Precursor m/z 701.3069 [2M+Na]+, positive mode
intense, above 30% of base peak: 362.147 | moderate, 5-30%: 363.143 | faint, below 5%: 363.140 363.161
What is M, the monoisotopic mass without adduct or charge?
339.1583
Proposed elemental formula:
C19H21N3O3
Which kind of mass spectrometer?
Bruker timsTOF Pro 2
Which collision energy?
stepped 20/40/60 eV
CCS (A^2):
246.1
